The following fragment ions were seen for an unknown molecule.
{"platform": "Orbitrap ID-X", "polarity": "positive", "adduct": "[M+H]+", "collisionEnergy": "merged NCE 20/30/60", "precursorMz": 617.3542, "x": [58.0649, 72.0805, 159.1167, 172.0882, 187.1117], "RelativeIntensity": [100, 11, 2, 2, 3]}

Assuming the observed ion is [M+H]+, M is 617.3542 - 1.0073 = 616.3469 Da.
5 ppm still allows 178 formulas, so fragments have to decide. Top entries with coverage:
C32H48N4O8 -0.5 ppm, 100%
C28H44F4N8O3 -0.5 ppm, 100%
C41H45FN2O2 +0.7 ppm, 100%
Fragment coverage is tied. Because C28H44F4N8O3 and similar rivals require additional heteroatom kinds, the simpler C32H48N4O8 is chosen (-0.5 ppm; RDBE 11).
Observed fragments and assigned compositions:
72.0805 C4H10N+, loss of C28H39N3O8
58.0649 C3H8N+, loss of C29H41N3O8; dimethyliminium
Fragment-to-structure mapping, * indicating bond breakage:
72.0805 *CCN(C)C
58.0649 *CN(C)C
Biosynthetic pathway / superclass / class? Polyketides; Macrolides
The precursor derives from alvespimycin (C32H48N4O8), SMILES COC1C=CC=C(C)C(=O)NC2=CC(=O)C(NCCN(C)C)=C(CC(C)CC(OC)C(O)C(C)C=C(C)C1OC(N)=O)C2=O.
